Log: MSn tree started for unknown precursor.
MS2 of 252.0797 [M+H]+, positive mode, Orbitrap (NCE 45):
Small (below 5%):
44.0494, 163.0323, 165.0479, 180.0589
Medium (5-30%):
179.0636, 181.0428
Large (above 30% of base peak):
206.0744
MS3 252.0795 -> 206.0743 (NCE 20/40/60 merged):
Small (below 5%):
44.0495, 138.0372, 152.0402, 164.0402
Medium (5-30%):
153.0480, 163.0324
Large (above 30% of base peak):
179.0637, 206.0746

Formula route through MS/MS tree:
C11H14N3O2S+ -(CH2O2)-> C10H12N3S+
Question: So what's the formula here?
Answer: C11H13N3O2S
Question: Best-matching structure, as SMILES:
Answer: Cc1sc2ncnc(NC(C)C(=O)O)c2c1C
